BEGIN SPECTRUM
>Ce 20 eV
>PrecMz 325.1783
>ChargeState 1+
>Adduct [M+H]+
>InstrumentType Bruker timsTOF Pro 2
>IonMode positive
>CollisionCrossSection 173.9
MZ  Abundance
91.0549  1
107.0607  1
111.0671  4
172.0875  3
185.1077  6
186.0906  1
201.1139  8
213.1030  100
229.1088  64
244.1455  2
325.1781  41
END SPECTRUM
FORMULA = C17H20N6O
SMILES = Cc1cc(C)n(Cc2ccc(C(=O)N(C)Cc3nnc[nH]3)cc2)n1
